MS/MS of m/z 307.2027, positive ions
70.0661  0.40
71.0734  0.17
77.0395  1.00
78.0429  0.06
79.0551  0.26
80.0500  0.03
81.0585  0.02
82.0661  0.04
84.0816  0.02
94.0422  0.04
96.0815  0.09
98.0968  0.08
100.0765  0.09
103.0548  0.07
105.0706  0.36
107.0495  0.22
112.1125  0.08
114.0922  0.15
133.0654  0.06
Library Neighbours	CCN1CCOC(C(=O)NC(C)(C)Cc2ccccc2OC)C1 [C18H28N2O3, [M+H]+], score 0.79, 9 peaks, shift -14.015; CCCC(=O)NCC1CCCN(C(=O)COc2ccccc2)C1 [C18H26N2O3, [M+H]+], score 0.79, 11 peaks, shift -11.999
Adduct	[M+H]+
Neutral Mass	306.1943
Candidate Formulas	C10H26N8OS (+1.3 ppm), C17H26N2O3 (+3.5 ppm), C17H26F4 (-5.4 ppm), C12H24F2N6O (-8.3 ppm); 15 CHNOPSFCl formulas within 10 ppm
Formula	C17H26N2O3
Fragments	105.0706 C8H9+; 77.0395 C6H5+; 70.0661 C4H8N+
Groups	amide; alcohol; secondary amine; benzene ring; pyrrolidine
Smiles	CC(C)(NCC(O)COc1ccccc1)C(=O)N1CCCC1
Name	2-[(2-hydroxy-3-phenoxypropyl)amino]-2-methyl-1-(pyrrolidin-1-yl)propan-1-one
Instrument	Bruker timsTOF Pro 2
Collision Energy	60 eV
Ccs	177.1
